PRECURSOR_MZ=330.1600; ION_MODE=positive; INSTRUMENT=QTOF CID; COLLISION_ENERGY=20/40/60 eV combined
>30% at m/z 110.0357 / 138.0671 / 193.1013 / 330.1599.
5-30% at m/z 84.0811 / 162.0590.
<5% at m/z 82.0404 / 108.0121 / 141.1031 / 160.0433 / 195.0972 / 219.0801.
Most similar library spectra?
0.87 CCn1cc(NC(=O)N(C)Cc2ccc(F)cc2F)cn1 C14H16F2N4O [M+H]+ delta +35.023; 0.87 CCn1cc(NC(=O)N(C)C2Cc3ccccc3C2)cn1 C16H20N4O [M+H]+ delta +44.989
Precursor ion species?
[M+H]+
exact_mass_neutral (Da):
329.1522
Formula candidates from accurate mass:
C13H23N5O3S (+1.7 ppm), C8H18F3N9O2 (-2.5 ppm), C15H24ClN3O3 (+6.4 ppm), C17H25ClFNO2 (-9.3 ppm); 42 CHNOPSFCl formulas within 10 ppm
Chemical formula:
C13H23N5O3S
Propose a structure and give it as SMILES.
C(=O)(Nc1cnn(CC)c1)N(C)C1CCN(S(C)(=O)=O)CC1
Known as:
3-(1-ethyl-1H-pyrazol-4-yl)-1-(1-methanesulfonylpiperidin-4-yl)-1-methylurea
